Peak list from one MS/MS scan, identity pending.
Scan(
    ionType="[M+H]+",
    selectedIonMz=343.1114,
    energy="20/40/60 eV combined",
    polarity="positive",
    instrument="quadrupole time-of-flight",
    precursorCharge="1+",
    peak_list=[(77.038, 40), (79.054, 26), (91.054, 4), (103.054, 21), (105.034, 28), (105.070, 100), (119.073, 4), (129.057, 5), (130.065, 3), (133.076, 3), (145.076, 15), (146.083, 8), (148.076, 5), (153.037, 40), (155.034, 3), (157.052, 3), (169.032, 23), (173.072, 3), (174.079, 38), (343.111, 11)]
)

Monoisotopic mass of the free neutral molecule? 342.1038. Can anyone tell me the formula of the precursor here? C18H19N2O3S+. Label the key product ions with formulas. 153.037 C8H9OS+, 105.070 C8H9+, 77.038 C6H5+. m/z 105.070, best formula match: C8H9+. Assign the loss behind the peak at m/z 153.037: C10H10N2O2. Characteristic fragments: 77.038 = phenyl. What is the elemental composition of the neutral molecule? C18H18N2O3S. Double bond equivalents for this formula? 11. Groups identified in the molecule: aniline nitrogen; sulfonamide; benzene ring. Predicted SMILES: S(=O)(=O)(Nc1c(C)noc1-c1ccccc1)c1ccc(C)c(C)c1. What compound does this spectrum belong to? 3,4-dimethyl-N-(3-methyl-5-phenyl-1,2-oxazol-4-yl)benzene-1-sulfonamide.
